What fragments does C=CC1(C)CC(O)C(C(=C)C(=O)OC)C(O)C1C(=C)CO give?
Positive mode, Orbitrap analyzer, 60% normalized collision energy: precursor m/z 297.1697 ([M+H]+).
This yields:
mz <- c(79.054, 91.054, 93.070, 103.054, 105.070, 115.054, 117.070, 128.062, 129.070, 131.085, 141.070, 142.078, 143.085, 153.070, 155.085, 168.093)
intensity <- c(53, 100, 27, 28, 89, 32, 32, 43, 40, 25, 36, 42, 26, 63, 33, 40)
